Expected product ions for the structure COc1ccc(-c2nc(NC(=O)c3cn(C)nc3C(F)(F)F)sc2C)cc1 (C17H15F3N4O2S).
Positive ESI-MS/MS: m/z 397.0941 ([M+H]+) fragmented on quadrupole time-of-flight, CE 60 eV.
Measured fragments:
m/z & rel_int & assignment \\
177.0278 & 100 & C6H4F3N2O+ \\
146.0736 & 10 &  \\
101.0205 & 8 &  \\
131.0498 & 5 &  \\
103.0547 & 4 &  \\
189.0247 & 4 &  \\
134.0356 & 3 &  \\
157.0216 & 3 &  \\
149.0326 & 2 & C5H4F3N2+ \\
75.0044 & 2 &  \\
